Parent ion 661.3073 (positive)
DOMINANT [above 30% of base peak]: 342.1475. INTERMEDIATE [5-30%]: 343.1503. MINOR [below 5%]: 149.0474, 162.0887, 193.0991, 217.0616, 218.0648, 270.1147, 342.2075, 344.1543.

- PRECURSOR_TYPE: [2M+Na]+
- Top-ranked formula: C18H22FNO3
- Formula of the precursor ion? C36H44F2N2NaO6+
- What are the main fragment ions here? 342.1475 C18H22FNNaO3+; 162.0887 C8H13NNaO+
- Annotated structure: O=C(O)CCC1CCCCN1C(=O)C1CC1c1ccc(F)cc1
- MS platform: Bruker timsTOF Pro 2
- CE: 60 eV
- Collision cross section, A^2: 259.2
